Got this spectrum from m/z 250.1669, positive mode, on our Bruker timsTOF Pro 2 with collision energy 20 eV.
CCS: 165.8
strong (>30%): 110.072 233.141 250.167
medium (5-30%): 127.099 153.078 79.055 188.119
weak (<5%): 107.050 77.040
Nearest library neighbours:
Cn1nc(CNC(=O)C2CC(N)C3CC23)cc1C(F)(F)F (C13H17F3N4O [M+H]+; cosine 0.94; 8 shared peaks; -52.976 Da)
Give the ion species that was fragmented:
[M+H]+
Which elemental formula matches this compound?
C12H19N5O
Propose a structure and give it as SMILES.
CCn1ncc(CNC(=O)C2CC(N)C3CC23)n1
Which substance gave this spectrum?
rac-(1R,2R,4S,5S)-4-amino-N-[(2-ethyl-2H-1,2,3-triazol-4-yl)methyl]bicyclo[3.1.0]hexane-2-carboxamide
